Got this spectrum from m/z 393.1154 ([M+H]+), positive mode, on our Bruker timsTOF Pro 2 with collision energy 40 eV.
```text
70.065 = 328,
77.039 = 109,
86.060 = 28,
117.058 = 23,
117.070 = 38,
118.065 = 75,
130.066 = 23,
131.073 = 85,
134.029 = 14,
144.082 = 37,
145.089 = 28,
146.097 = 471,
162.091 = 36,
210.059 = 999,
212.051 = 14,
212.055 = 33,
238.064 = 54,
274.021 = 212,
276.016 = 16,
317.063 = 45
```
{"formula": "C15H24N2O6S2", "diagnostic_ions": "77.039 = phenyl, 70.065 = pyrrolinium (proline/pyrrolidine immonium)", "rdbe": "5", "smiles": "COCC(O)CN(C)S(=O)(=O)c1ccc(S(=O)(=O)N2CCCC2)cc1", "name": "N-(2-hydroxy-3-methoxypropyl)-N-methyl-4-(pyrrolidine-1-sulfonyl)benzene-1-sulfonamide"}
